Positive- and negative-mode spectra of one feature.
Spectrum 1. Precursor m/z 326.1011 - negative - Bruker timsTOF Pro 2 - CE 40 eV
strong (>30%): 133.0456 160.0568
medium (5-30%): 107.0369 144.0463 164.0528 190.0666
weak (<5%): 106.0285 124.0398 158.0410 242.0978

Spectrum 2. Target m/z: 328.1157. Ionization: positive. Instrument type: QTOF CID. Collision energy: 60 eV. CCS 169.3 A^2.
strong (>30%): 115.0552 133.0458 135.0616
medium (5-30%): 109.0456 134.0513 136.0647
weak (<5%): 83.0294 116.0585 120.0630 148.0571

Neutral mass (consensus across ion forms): 327.1084 from 326.1011 as [M-H]-, 327.1084 from 328.1157 as [M+H]+
FORMULA	C16H16F3NO3
FRAGMENTS	from the [M+H]+ precursor, 135.0616 C6H9F2O+, 133.0458 C6H7F2O+, 120.0630 C5H8F2N+, 115.0552 C6H8FO+, 109.0456 C4H7F2O+
SMILES	O=C(O)C1CN(C(=O)C2CCc3cc(F)ccc32)CC1C(F)F
